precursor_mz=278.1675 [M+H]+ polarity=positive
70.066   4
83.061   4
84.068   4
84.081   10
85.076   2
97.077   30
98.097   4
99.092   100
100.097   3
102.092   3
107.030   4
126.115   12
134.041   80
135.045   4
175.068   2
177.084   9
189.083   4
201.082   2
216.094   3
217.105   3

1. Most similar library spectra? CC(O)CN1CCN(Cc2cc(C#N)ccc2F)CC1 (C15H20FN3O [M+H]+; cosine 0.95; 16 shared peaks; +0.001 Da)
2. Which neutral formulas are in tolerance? C17H24ClN (+1.8 ppm), C15H23N3S (-3.8 ppm), C15H20FN3O (+4.3 ppm), C12H24FN3OS (-7.9 ppm), C18H19N3 (+8.4 ppm); 10 CHNOPSFCl formulas within 10 ppm
3. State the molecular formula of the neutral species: C15H20FN3O
4. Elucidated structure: CC(O)CN1CCN(Cc2ccc(F)cc2C#N)CC1
5. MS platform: Bruker timsTOF Pro 2
6. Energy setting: 40 eV
